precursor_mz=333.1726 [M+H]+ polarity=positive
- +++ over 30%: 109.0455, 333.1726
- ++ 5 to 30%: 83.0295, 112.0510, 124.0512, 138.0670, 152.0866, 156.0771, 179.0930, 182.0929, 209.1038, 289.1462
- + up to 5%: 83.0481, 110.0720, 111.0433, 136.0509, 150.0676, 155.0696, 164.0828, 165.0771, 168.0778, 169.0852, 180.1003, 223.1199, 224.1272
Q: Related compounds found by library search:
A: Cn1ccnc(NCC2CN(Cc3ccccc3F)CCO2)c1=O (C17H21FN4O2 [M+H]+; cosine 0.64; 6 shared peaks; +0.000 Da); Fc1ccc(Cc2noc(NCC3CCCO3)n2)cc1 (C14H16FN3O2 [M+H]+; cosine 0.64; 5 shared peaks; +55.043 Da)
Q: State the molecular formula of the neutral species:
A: C17H21FN4O2
Q: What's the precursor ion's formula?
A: C17H22FN4O2+
Q: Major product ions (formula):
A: 289.1462 C15H18FN4O+; 209.1038 C9H13N4O2+; 182.0929 C8H12N3O2+; 179.0930 C8H11N4O+; 169.0852 C7H11N3O2+; 156.0771 C6H10N3O2+; 152.0866 C9H11FN+; 109.0455 C7H6F+
Q: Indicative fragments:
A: 109.0455 = fluorobenzyl
Q: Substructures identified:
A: alcohol, tertiary amine, benzene ring, piperazine, aryl fluoride
Q: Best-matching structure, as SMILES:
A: OCCOc1cncc(N2CCN(Cc3cccc(F)c3)CC2)n1
Q: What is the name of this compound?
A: 2-[(6-{4-[(3-fluorophenyl)methyl]piperazin-1-yl}pyrazin-2-yl)oxy]ethan-1-ol
Q: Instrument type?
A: Bruker timsTOF Pro 2
Q: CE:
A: 20/40/60 eV combined
Q: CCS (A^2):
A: 177.4
